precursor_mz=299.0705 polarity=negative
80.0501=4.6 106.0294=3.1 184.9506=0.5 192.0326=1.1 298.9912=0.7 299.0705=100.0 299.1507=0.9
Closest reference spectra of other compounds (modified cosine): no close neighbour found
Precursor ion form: [M-H]-
Formula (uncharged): C15H13ClN4O
Fragment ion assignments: 106.0294 C6H4NO-, 80.0501 C5H6N-
Compound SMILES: N#CC1(CC(=O)Nc2ccn(-c3ccccc3Cl)n2)CC1
MS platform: Orbitrap ID-X
Which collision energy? NCE 20%
